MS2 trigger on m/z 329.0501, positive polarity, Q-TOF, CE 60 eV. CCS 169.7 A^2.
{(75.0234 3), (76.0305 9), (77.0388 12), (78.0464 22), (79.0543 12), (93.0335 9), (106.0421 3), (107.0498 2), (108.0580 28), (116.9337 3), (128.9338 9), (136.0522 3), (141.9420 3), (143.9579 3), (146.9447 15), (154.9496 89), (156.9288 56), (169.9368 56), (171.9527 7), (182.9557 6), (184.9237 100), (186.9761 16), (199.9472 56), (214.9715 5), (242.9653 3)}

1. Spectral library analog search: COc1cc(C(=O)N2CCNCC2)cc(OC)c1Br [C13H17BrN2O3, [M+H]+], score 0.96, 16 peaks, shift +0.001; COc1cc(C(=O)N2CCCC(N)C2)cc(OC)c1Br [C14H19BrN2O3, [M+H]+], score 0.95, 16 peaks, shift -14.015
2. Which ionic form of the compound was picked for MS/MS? [M+H]+
3. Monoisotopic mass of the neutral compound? 328.0423
4. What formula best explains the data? C13H17BrN2O3
5. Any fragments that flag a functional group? 77.0388 = phenyl
6. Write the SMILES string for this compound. COc1cc(C(=O)N2CCC(N)C2)cc(OC)c1Br
7. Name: 1-(4-bromo-3,5-dimethoxybenzoyl)pyrrolidin-3-amine
